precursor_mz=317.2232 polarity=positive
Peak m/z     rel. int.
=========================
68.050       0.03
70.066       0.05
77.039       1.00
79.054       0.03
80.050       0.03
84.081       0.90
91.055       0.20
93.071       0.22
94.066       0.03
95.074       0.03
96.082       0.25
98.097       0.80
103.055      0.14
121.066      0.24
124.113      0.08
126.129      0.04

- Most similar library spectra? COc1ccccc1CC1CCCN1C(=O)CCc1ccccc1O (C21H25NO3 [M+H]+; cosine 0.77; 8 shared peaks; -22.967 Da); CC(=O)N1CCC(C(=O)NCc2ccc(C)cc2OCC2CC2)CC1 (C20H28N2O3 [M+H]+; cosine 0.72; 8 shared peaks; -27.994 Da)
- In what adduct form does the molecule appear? [M+H]+
- Neutral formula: C19H28N2O2
- Formula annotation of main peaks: 121.066 C8H9O+, 98.097 C6H12N+, 96.082 C6H10N+, 84.081 C5H10N+, 77.039 C6H5+
- Any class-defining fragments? 84.081 = tetrahydropyridinium (piperidine type), 77.039 = phenyl, 70.066 = pyrrolinium (proline/pyrrolidine immonium)
- List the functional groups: amide, tertiary amine, benzene ring, piperidine, pyrrolidine
- Structure, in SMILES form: CC(Oc1ccccc1)C(=O)N1CCC(CN2CCCC2)CC1
- Which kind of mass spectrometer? Bruker timsTOF Pro 2
- Which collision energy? 60 eV
- CCS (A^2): 171.7
